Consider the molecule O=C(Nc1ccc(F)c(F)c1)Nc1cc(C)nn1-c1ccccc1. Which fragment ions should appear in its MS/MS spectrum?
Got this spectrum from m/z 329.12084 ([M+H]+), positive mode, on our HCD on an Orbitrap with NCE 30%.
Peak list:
+++ (above 30% of base peak): [174.10287 [C10H12N3+]	200.08221 [C11H10N3O+]]
+ (below 5%): [133.07600	329.12177 [C17H15F2N4O+]]
